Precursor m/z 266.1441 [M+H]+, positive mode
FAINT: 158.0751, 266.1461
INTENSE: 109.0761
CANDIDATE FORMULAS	C13H25Cl2N (+1.6 ppm), C12H19N5S (+2.7 ppm), C11H21ClFN3O (+4.2 ppm); 11 CHNOPSFCl formulas within 10 ppm
FORMULA	C12H19N5S
FRAGMENTS	158.0751 C6H12N3S+, 109.0761 C6H9N2+
SMILES	CCCCc1nnc(NCc2cnn(C)c2C)s1
INSTRUMENT	Bruker timsTOF Pro 2
COLLISION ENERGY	stepped 20/40/60 eV
CCS	164.3
